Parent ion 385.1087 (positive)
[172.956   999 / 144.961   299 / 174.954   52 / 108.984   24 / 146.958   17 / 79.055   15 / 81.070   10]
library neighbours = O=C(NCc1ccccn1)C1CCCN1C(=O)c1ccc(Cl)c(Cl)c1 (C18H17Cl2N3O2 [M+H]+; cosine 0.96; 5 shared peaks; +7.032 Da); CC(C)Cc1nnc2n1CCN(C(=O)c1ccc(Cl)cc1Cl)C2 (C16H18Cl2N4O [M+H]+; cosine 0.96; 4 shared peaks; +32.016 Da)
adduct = [M+H]+
formula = C18H22Cl2N2O3
fragments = 172.956 C7H3Cl2O+; 144.961 C6H3Cl2+
rdbe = 8
name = 1-(3,5-dichlorobenzoyl)-N-[2-(1-hydroxycyclobutyl)ethyl]pyrrolidine-2-carboxamide
smiles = Clc1cc(Cl)cc(C(=O)N2CCCC2C(=O)NCCC2(O)CCC2)c1
instrument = Bruker timsTOF Pro 2
collision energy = 60 eV
ccs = 194.0
